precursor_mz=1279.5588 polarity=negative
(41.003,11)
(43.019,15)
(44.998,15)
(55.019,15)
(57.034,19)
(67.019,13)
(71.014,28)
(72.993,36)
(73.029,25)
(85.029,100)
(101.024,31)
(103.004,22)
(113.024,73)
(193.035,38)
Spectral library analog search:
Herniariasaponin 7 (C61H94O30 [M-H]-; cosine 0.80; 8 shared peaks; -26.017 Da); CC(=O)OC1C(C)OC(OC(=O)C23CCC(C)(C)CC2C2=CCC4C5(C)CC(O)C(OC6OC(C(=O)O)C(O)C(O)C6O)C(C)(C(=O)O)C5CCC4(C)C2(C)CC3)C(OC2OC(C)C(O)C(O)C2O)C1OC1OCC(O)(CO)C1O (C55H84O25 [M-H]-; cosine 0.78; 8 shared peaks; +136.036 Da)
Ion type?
[M-H]-
neutral_monoisotopic_mass:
1280.5673
Which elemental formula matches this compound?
C59H92O30
Ion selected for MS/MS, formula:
C59H91O30-
Main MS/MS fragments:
193.035 C6H9O7-, 113.024 C5H5O3-, 101.024 C4H5O3-, 85.029 C4H5O2-, 72.993 C2HO3-
What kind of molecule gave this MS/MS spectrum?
Prenol lipids / Terpene glycosides
Connectivity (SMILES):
CC1OC(OC(=O)C23CCC4(C)C(=CCC5C6(C)CC(O)C(OC7OC(C(=O)O)C(O)C(O)C7O)C(C)(C(=O)O)C6CCC54C)C2CC(C)(C)CC3O)C(OC2OC(C)C(O)C(OC3OCC(O)(CO)C3OC3OC(CO)C(O)C(O)C3O)C2O)C(O)C1O
MS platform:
Orbitrap ID-X, MSn scans merged into one pseudo-MS2
CE:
merged NCE 20/30/40/45/60
